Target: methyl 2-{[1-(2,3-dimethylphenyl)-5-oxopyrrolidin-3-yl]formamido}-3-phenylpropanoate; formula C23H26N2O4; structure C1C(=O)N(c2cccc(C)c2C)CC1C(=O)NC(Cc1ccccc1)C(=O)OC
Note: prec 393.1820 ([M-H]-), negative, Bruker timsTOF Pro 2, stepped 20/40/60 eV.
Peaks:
98.0252:7 116.0508:5 186.0557:6 200.0712:6 214.0877:6 228.0669:15 241.0977:4 243.1143:5 260.0931:100 302.1273:4 361.1567:37 393.1838:24
